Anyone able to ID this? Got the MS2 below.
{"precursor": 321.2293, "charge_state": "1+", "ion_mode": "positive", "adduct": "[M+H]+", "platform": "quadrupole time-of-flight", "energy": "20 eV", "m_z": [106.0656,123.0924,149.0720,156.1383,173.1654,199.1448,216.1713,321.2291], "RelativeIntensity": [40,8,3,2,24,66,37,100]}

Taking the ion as [M+H]+, the neutral mass is 321.2293 - 1.0073 = 320.2220 Da.
The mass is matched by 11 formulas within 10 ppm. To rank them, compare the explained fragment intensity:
C17H28N4O2 +2.5 ppm, 100%
C10H25FN10O +7.3 ppm, 77%
C14H29FN4O3 -1.1 ppm, 72%
C14H32N4O2S -8.0 ppm, 72%
Given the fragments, C17H28N4O2 is the most plausible formula (+2.5 ppm; RDBE 6).
Fragment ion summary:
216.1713 C10H22N3O2+, loss of C7H7N
199.1448 C10H19N2O2+, loss of C7H10N2
173.1654 C9H21N2O+, loss of C8H8N2O
123.0924 C7H11N2+, loss of C10H18N2O2
106.0656 C7H8N+, loss of C10H21N3O2
Substructures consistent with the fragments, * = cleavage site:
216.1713 *NC(=O)NCC1CN(CC(C)C)CCO1
199.1448 *C(=O)NCC1CN(CC(C)C)CCO1
173.1654 *NCC1CN(CC(C)C)CCO1
123.0924 *NCCc1ccncc1
Compound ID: 3-{[4-(2-methylpropyl)morpholin-2-yl]methyl}-1-[2-(pyridin-4-yl)ethyl]urea; molecular formula C17H28N4O2; SMILES CC(C)CN1CCOC(CNC(=O)NCCc2ccncc2)C1
